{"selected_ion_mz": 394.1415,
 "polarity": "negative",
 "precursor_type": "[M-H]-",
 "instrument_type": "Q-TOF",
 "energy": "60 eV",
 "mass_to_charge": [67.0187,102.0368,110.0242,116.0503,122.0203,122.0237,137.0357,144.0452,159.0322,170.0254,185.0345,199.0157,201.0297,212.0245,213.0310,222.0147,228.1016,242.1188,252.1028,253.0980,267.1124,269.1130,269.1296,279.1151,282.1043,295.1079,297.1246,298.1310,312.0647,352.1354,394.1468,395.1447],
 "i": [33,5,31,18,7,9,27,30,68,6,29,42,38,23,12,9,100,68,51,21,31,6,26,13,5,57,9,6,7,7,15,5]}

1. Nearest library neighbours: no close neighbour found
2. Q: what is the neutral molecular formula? C21H21N3O5
3. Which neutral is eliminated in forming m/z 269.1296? C5H3NO3
4. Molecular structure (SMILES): O=C1NC(=O)C2CN(C(=O)c3ccc4c(c3)C(=O)N(C3CCCCC3)C4=O)CC12
